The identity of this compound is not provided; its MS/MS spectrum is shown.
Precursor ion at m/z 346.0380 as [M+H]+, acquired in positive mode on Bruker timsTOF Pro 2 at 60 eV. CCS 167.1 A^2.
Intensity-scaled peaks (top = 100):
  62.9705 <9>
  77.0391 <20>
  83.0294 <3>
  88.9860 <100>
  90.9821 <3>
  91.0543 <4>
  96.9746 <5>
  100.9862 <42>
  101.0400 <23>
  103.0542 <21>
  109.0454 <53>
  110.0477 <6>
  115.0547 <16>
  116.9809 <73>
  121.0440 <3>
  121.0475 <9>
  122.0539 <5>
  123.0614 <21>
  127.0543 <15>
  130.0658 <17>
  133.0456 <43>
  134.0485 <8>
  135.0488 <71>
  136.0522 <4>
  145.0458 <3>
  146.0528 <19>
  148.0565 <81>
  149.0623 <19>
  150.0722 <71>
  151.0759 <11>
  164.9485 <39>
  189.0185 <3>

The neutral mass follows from [M+H]+ as 346.0380 - 1.0073 = 345.0307 Da.
Accurate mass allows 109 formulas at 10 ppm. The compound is C14H13F2NO3S2 (+0.7 ppm, 8 rings plus double bonds).
My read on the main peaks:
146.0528 C10H7F+, loss of C4H7FNO3S2
127.0543 C10H7+, loss of C4H7F2NO3S2
115.0547 C9H7+, loss of C5H7F2NO3S2
103.0542 C8H7+, loss of C6H7F2NO3S2
77.0391 C6H5+, loss of C8H9F2NO3S2; phenyl
Rough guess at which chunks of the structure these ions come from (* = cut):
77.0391 *c1cccc(*)c1
The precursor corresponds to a C14H13F2NO3S2 species with structure O=S(=O)(c1sccc1F)N1CCOCC1c1cccc(F)c1.
